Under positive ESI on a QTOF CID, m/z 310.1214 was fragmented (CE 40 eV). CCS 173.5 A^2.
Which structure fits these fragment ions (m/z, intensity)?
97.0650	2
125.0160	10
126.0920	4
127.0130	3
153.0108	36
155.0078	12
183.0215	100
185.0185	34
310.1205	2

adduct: [M+H]+
neutral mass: 309.1132
candidate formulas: C16H20ClNO3 (+3.1 ppm), C19H16FNO2 (-7.7 ppm), C15H17F2N3S (+9.7 ppm); 40 CHNOPSFCl formulas within 10 ppm
formula: C16H20ClNO3
fragments: 183.0215 C9H8ClO2+, 153.0108 C8H6ClO+, 126.0920 C7H12NO+, 125.0160 C7H6Cl+
diagnostic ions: 125.0160 = chlorobenzyl
rdbe: 7
smiles: COC(=O)c1ccc(Cl)c(CN2CCC3(CCOC3)C2)c1
